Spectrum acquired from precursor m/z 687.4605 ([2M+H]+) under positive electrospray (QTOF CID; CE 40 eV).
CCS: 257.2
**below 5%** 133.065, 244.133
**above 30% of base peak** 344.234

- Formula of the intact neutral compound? C20H29N3O2
- Which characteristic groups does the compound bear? amide, primary amine, benzene ring, piperidine
- Deduced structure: Cc1cc(C)cc(C(=O)N2CCCC(C(=O)N3CCCC(N)C3)C2)c1
